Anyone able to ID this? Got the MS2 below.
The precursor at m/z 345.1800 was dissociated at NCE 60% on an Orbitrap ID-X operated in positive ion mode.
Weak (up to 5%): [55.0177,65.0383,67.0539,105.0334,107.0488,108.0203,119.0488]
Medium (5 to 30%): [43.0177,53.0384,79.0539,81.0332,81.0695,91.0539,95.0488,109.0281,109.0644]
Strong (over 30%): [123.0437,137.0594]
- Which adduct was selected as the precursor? [M+H]+
- Monoisotopic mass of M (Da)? 344.1736
- Formula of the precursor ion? C19H25N2O4+
- What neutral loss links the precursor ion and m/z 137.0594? C11H16N2O2
- Formula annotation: C19H24N2O4
- Hydrogen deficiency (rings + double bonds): 9
- Identify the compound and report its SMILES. CCCc1occc1C(=O)N1CCN(C(=O)c2cc(C)oc2C)CC1
